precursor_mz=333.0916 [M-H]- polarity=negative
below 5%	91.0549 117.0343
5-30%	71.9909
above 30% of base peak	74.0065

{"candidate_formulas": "C16H18N2O4S (+0.4 ppm), C9H18N8O2S2 (-1.6 ppm), C21H15FO3 (-4.9 ppm); 46 CHNOPSFCl formulas within 5 ppm", "formula": "C16H18N2O4S", "precursor_ion": "C16H17N2O4S-", "fragments": "74.0065 C2H4NS-; 71.9909 C2H2NS-", "rdbe": "9", "class": "Amino acids, peptides, and analogues", "smiles": "S1C2C(NC(=O)Cc3ccccc3)C(=O)N2C(C(=O)O)C1(C)C", "name": "penicillin g", "instrument": "Orbitrap ID-X", "collision_energy": "NCE 60"}
